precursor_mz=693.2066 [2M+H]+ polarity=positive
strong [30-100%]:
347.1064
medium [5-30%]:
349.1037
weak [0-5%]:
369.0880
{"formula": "C17H18N2O4S", "instrument": "Bruker timsTOF Pro 2", "collision_energy": "20 eV", "ccs": "245.9"}
